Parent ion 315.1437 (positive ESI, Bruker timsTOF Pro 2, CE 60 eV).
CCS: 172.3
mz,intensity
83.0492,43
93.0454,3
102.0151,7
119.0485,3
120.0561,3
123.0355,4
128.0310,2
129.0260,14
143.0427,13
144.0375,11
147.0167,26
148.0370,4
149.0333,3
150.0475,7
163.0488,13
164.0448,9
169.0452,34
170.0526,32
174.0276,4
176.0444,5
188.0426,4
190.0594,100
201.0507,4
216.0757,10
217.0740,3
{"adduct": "[M+H]+", "neutral_mass": "314.1354", "candidate_formulas": "C14H17F3N4O (+3.1 ppm), C12H14N10O (+3.9 ppm), C16H23FO3S (+3.9 ppm), C15H26Cl2F2 (-4.9 ppm), C17H16F2N4 (+6.8 ppm); 42 CHNOPSFCl formulas within 10 ppm", "formula": "C14H17F3N4O", "fragments": "190.0594 C7H7F3N3+, 170.0526 C7H6F2N3+, 83.0492 C5H7O+", "smiles": "CC1CC1C(=O)N1CCN(c2nccc(C(F)(F)F)n2)CC1"}
